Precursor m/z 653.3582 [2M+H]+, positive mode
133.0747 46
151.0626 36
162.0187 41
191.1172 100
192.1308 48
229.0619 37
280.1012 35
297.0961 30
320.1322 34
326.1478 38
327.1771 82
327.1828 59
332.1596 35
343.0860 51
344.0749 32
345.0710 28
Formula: C18H22N4O2
Fragments: 327.1828 C18H23N4O2+, 191.1172 C11H15N2O+, 133.0747 C8H9N2+
Smiles: CCn1cc(CC(=O)N2CC(C)C(=O)N(C)c3ccccc32)cn1
Instrument: Bruker timsTOF Pro 2
Collision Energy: 60 eV
Ccs: 241.8
